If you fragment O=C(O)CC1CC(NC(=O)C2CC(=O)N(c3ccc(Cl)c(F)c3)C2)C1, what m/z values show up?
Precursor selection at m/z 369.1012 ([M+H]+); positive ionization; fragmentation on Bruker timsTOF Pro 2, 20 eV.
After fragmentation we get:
100.040 Th, 4
112.077 Th, 100
113.060 Th, 3
158.018 Th, 41
166.087 Th, 7
194.082 Th, 38
212.028 Th, 5
212.092 Th, 17
240.023 Th, 11
257.050 Th, 5
351.092 Th, 91
369.103 Th, 49
CCS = 189.1
